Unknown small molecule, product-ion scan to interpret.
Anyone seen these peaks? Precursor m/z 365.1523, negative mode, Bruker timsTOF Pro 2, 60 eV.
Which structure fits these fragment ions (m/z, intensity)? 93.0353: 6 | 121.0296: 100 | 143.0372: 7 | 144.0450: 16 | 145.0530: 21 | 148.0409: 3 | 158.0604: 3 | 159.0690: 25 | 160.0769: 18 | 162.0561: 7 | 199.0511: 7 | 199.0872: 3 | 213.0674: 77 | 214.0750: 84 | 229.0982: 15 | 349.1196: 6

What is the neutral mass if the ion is [M-H]-? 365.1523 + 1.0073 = 366.1596 Da.
Candidates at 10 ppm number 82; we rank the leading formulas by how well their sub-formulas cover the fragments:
C18H23FN2O5 +1.3 ppm, 100%
C14H22N8O2S +2.5 ppm, 100%
C21H22N2O4 +4.4 ppm, 100%
Fragment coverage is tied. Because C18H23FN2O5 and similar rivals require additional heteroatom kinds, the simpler C21H22N2O4 is chosen (+4.4 ppm; RDBE 12).
What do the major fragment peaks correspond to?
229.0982 C13H13N2O2-, loss of C8H8O2
214.0750 C12H10N2O2-, loss of C9H11O2
213.0674 C12H9N2O2-, loss of C9H12O2
199.0511 C11H7N2O2-, loss of C10H14O2
160.0769 C10H10NO-, loss of C11H11NO3
159.0690 C10H9NO-, loss of C11H12NO3
145.0530 C9H7NO-, loss of C12H14NO3
144.0450 C9H6NO-, loss of C12H15NO3
121.0296 C7H5O2-, loss of C14H16N2O2
Annotated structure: 6-(8-methoxy-2,3,4,5-tetrahydro-1,4-benzoxazepine-4-carbonyl)-3,3-dimethyl-2,3-dihydro-1H-indol-2-one (C21H22N2O4), O(C)c1ccc2c(c1)OCCN(C(=O)c1ccc3c(c1)NC(=O)C3(C)C)C2
